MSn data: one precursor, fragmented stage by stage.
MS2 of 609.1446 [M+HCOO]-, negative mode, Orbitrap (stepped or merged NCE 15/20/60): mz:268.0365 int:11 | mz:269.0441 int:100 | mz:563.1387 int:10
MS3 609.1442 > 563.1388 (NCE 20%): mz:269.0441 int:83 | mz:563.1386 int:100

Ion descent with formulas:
C27H29O16- -(CH2O2)-> C26H27O14-
Formula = C26H28O14
Class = Flavonoids / Flavonoid glycosides
Np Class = Shikimates and Phenylpropanoids > Flavonoids
Smiles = O=c1cc(-c2ccc(O)cc2)oc2cc(OC3OC(CO)C(O)C(O)C3OC3OCC(O)(CO)C3O)cc(O)c12
Name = apiin
